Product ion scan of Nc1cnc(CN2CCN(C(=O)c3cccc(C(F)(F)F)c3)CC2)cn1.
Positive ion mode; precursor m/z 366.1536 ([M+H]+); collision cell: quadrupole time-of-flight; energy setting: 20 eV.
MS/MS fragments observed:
Major [> 30 %]: 108.056, 366.154 | Moderate [5–30 %]: 259.106 | Minor [≤ 5 %]: 81.045
